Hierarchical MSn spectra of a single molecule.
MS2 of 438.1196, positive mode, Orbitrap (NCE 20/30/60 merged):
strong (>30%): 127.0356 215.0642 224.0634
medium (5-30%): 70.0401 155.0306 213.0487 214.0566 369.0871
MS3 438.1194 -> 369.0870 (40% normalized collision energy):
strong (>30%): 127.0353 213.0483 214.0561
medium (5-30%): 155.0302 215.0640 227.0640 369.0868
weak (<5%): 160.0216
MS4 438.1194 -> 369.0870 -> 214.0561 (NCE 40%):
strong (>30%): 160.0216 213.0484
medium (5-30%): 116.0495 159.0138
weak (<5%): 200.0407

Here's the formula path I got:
C22H18F2N5OS+ -(C2H3N3)-> C20H15F2N2OS+ -(C8H5F2O)-> C12H10N2S+
adduct: [M+H]+
formula: C22H17F2N5OS
name: Ravuconazole
smiles: CC(c1nc(-c2ccc(C#N)cc2)cs1)C(O)(Cn1cncn1)c1ccc(F)cc1F
